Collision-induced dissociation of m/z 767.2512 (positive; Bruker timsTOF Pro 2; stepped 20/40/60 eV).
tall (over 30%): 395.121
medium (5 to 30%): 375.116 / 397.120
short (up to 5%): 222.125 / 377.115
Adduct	[2M+Na]+
Formula	C17H22F2N2O3S
Name	1-butyl-2-{[3-(difluoromethoxy)phenyl]methanesulfonyl}-4,5-dimethyl-1H-imidazole
Smiles	CCCCn1c(S(=O)(=O)Cc2cccc(OC(F)F)c2)nc(C)c1C
